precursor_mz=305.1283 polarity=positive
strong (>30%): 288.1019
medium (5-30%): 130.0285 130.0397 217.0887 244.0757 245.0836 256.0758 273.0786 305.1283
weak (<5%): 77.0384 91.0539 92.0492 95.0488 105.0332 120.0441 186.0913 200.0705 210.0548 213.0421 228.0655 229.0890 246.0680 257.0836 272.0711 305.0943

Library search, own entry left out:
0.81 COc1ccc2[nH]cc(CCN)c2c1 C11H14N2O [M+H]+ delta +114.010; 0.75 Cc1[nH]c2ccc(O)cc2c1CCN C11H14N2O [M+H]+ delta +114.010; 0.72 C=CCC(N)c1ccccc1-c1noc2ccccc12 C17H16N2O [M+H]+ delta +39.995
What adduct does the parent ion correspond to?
[M+H]+
What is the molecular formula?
C19H16N2O2
Which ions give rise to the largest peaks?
288.1019 C19H14NO2+, 273.0786 C18H11NO2+, 256.0758 C18H10NO+, 245.0836 C17H11NO+, 244.0757 C17H10NO+, 217.0887 C16H11N+, 130.0285 C8H4NO+, 120.0441 C7H6NO+
Characteristic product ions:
105.0332 = benzoyl
Contained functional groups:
amide; methoxy; benzene ring
Structure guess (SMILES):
c1(C(N)=O)ccccc1N=Cc1ccc(OC)c2ccccc12
Instrument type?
Orbitrap ID-X
Energy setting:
NCE 20/30/60 merged
